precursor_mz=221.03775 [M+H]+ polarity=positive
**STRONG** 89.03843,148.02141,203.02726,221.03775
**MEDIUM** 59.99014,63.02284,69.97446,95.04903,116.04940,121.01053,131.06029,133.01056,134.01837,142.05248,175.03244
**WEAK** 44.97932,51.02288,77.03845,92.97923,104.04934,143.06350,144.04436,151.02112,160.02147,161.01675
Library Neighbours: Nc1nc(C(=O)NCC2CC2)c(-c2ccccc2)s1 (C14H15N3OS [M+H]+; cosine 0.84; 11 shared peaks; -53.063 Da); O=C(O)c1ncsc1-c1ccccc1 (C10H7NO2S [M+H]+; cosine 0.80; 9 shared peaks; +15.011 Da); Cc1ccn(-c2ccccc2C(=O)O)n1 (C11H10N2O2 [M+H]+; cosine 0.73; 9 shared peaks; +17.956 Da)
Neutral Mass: 220.0306
Formula: C10H8N2O2S
Fragments: 203.02726 C10H7N2OS+, 175.03244 C9H7N2S+, 77.03845 C6H5+
Neutral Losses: H2O (water) to 203.02726; CH2O2 (formic acid (or H2O + CO)) to 175.03244
Smiles: Nc1nc(C(=O)O)c(-c2ccccc2)s1
Instrument: Orbitrap ID-X, MSn scans merged into one pseudo-MS2
Collision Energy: merged NCE 15/20/40/45/60
